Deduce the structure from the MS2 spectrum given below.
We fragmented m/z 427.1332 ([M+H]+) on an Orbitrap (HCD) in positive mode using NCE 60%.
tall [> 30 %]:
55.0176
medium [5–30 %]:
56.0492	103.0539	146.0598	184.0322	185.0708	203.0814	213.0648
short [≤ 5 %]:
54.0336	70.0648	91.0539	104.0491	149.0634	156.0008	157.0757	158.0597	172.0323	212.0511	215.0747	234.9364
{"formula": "C22H20ClFN4O2", "smiles": "O=C(Cn1cnc(-c2ccccc2)cc1=O)N1CCN(c2ccc(F)c(Cl)c2)CC1"}
